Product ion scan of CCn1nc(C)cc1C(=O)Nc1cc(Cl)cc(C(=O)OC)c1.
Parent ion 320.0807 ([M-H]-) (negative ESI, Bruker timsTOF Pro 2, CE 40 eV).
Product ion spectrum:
320.080 = 4 / 292.050 = 3 / 208.017 = 3 /
184.017 = 5 / 151.991 = 10 / 81.047 = 100 /
68.051 = 3
CCS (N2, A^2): 180.3
